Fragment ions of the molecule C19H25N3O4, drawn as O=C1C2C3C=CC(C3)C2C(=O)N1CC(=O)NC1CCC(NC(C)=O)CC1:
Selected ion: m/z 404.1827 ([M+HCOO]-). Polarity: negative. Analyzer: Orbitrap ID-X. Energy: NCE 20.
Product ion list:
44.998 100
61.988 12
358.177 9
